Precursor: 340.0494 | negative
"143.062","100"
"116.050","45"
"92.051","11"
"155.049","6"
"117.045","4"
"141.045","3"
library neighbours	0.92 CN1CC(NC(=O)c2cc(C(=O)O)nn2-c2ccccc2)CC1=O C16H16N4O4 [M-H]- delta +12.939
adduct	[M-H]-
neutral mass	341.0567
formula	C17H12ClN3O3
fragments	143.062 C9H7N2-, 92.051 C6H6N-
smiles	c1ccc(Cl)c(NC(=O)c2cc(C(=O)O)nn2-c2ccccc2)c1
instrument	Bruker timsTOF Pro 2
collision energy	40 eV
ccs	176.3
